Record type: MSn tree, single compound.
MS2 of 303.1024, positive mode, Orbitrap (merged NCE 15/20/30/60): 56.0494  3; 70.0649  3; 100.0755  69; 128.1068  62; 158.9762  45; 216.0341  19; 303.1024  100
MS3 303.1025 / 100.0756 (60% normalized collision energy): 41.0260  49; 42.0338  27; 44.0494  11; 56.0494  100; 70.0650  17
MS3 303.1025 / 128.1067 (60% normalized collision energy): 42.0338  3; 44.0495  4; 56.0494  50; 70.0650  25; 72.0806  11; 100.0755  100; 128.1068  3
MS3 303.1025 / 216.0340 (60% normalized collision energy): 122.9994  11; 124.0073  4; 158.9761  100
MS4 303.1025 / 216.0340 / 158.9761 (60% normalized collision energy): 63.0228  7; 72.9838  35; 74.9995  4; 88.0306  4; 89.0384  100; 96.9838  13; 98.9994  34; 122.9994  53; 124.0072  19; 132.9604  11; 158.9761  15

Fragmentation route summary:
C14H21Cl2N2O+, minus C9H11Cl2N gives C5H10NO+
C14H21Cl2N2O+, minus C7H7Cl2N gives C7H14NO+
C14H21Cl2N2O+, minus C4H9NO gives C10H12Cl2N+, minus C3H7N gives C7H5Cl2+
Question: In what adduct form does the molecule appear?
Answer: [M+H]+
Question: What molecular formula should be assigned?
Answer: C14H20Cl2N2O
Question: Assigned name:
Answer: N-(2,6-dichlorobenzyl)-3-(morpholin-4-yl)propan-1-amine
Question: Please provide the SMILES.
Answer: c1(Cl)cccc(Cl)c1CNCCCN1CCOCC1
